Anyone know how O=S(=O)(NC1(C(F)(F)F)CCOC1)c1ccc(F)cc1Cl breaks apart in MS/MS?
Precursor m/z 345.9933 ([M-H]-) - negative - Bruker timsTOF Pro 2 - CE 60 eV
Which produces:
strong (>30%): 68.996 148.057
medium (5-30%): 95.030 101.039 123.025 126.035 127.984 128.992 146.042 192.955 212.018
weak (<5%): 95.036 133.034 158.044 158.052 190.033
